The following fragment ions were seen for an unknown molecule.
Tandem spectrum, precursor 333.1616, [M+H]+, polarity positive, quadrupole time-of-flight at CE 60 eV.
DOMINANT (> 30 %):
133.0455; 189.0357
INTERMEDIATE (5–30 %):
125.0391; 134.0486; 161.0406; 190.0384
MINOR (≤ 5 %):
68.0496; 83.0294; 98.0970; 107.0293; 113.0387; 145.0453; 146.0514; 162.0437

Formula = C18H21FN2O3
Smiles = CN(C)CC1(O)CCN(C(=O)c2occc2-c2ccc(F)cc2)C1
